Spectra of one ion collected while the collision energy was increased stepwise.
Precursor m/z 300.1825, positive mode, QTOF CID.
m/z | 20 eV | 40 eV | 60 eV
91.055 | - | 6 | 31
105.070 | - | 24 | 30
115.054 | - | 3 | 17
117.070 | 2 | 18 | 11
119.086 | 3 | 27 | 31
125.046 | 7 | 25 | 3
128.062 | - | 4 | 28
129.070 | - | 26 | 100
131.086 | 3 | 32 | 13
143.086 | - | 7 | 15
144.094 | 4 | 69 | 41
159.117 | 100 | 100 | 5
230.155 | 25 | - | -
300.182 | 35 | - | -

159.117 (C12H15+) is most intense at low collision energy but is overtaken by 129.070 (C10H9+) at high collision energy.
adduct	[M+H]+
fragments	230.155 C15H20NO+, 159.117 C12H15+, 144.094 C11H12+, 143.086 C11H11+, 131.086 C10H11+, 129.070 C10H9+, 128.062 C10H8+, 125.046 C4H5N4O+
formula	C16H21N5O
smiles	Cc1ccc(C2CCCN2C(=O)CCc2nn[nH]n2)cc1C
